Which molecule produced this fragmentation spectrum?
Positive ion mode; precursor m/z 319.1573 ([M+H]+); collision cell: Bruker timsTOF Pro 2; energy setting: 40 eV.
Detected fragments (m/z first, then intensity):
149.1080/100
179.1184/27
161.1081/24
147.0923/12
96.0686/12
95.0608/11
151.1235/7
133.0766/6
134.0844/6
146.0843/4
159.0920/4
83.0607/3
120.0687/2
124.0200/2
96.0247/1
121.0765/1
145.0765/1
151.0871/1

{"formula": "C16H19FN4O2", "smiles": "Cn1ccnc1C(NC(=O)c1ccc(F)cn1)C1CCOCC1"}
